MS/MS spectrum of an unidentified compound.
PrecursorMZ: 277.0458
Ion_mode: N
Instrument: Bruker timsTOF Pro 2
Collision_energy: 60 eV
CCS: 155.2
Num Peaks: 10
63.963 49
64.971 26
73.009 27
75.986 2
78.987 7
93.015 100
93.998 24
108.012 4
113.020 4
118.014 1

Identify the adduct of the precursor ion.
[M-H]-
Neutral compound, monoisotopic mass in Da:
278.0537
Fragment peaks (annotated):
108.012 C2H6NO2S-; 93.998 CH4NO2S-; 93.015 C6H2F-; 78.987 CH3O2S-; 73.009 C6H-; 64.971 HO2S-; 63.963 O2S-
Elemental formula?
C10H12F2N2O3S
What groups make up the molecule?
amide; sulfonamide; benzene ring; aryl fluoride
Elucidated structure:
CNS(=O)(=O)CCNC(=O)c1cc(F)ccc1F
